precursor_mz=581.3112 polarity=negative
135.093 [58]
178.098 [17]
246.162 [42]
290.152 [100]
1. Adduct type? [2M-H]-
2. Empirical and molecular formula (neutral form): C15H21N3O3
3. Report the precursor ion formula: C30H41N6O6-
4. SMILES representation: CC1(C(=O)O)CCN(C(=O)c2ccn(C3CCCC3)n2)C1
5. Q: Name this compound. 1-(1-cyclopentyl-1H-pyrazole-3-carbonyl)-3-methylpyrrolidine-3-carboxylic acid
6. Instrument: Bruker timsTOF Pro 2
7. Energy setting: 60 eV
8. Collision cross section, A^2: 226.3
